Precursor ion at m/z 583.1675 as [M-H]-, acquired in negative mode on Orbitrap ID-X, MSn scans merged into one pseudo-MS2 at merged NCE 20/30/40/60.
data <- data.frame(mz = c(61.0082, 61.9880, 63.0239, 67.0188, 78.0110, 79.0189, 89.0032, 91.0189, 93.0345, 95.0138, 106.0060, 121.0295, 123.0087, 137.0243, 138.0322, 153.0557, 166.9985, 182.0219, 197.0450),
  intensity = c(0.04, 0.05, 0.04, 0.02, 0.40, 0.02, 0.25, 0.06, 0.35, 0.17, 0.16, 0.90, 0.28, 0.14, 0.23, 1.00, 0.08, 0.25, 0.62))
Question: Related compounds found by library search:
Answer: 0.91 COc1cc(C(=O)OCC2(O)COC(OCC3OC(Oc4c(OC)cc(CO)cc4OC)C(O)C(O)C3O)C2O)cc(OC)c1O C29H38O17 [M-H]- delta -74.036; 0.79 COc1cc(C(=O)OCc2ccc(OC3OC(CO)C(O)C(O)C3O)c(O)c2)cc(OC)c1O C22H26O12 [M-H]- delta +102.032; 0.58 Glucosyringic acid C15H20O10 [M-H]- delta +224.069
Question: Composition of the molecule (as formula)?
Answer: C26H32O15
Question: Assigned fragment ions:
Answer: 197.0450 C9H9O5-; 153.0557 C8H9O3-; 121.0295 C7H5O2-
Question: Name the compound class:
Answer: Tannins / Hydrolyzable tannins
Question: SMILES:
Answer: COc1cc(C(=O)OCC2(O)COC(OC3C(Oc4ccc(O)cc4)OC(CO)C(O)C3O)C2O)cc(OC)c1O
Question: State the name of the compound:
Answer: Seguinoside F
